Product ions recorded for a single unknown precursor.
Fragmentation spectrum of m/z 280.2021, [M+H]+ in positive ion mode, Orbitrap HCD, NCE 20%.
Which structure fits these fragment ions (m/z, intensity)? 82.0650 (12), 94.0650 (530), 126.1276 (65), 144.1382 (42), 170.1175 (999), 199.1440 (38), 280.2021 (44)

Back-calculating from [M+H]+, 280.2021 - 1.0073 yields a neutral mass of 279.1948 Da.
There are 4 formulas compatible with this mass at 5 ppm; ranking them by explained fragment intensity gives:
C15H25N3O2 +0.5 ppm, 100%
C12H26FN3O3 -3.6 ppm, 6%
C8H25N9S -1.9 ppm, 5%
Record: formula C15H25N3O2; mass accuracy +0.5 ppm; RDBE 5; chosen by fragment support.
Working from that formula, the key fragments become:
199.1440 C10H19N2O2+, loss of C5H7N
170.1175 C9H16NO2+, loss of C6H10N2
144.1382 C8H18NO+, loss of C7H8N2O
126.1276 C8H16N+, loss of C7H10N2O2
94.0650 C6H8N+, loss of C9H18N2O2
Rough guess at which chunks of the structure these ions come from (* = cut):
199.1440 *CNC(=O)N1CCC(CC)(CO)CC1
170.1175 *C(=O)N1CCC(CC)(CO)CC1
144.1382 *N1CCC(CC)(CO)CC1
126.1276 *CC1(CC)CCN(*)CC1
These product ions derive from CCC1(CO)CCN(C(=O)NCc2cccn2C)CC1, molecular formula C15H25N3O2.
